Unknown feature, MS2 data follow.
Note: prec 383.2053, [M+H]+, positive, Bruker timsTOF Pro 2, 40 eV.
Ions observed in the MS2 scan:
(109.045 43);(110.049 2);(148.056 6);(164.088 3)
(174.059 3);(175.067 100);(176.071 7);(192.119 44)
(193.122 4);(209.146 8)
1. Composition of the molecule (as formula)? C22H24F2N4
2. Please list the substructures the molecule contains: secondary amine; tertiary amine; benzene ring; piperidine; imidazole; aryl fluoride
3. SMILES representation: Fc1ccc(CN2CCC(NC(c3ccc(F)cc3)c3ncc[nH]3)CC2)cc1
4. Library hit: N-[(4-fluorophenyl)(1H-imidazol-2-yl)methyl]-1-[(4-fluorophenyl)methyl]piperidin-4-amine
